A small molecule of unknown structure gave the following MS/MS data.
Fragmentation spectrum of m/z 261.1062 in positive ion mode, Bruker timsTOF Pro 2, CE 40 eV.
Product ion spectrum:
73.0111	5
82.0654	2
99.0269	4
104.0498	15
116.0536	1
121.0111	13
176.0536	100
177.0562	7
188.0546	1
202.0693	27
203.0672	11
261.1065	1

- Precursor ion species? [M+H]+
- Enter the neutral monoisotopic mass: 260.0983
- Molecular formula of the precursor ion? C14H17N2OS+
- Major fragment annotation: 202.0693 C12H12NS+; 176.0536 C10H10NS+
- Assignment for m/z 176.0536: C10H10NS+
- Mass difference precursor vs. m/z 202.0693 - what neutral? C2H5NO
- Provide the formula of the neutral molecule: C14H16N2OS
- Sum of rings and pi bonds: 8
- Structural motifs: amide; benzene ring; thiazole
- What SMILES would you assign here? CC(=O)NC(C)c1sc(-c2ccccc2)nc1C
